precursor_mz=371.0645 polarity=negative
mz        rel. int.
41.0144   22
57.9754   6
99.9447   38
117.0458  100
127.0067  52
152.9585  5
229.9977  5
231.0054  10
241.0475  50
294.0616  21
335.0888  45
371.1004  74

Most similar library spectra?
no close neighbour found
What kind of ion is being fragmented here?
[M+Cl]-
Monoisotopic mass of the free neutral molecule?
336.0965
Elemental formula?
C13H16ClF3N4O
For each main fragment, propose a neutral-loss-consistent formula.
41.0144 CHN2-
Precursor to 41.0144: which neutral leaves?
C12H15Cl2F3N2O
Number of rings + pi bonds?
6
Predicted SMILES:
O=C(NCC1CCN(CC(F)(F)F)C1)Nc1cncc(Cl)c1
MS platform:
Orbitrap ID-X, MSn scans merged into one pseudo-MS2
Energy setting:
stepped or merged NCE 20/40/60
